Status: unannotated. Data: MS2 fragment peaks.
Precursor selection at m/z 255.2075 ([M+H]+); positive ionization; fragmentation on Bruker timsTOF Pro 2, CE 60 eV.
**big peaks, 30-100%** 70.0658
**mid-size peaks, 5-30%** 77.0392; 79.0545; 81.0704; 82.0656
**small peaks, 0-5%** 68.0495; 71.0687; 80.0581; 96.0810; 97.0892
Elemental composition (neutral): C14H26N2O2
Can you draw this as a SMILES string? CCOC1CC(N(C)C(=O)C2CCCN2)C1(C)C
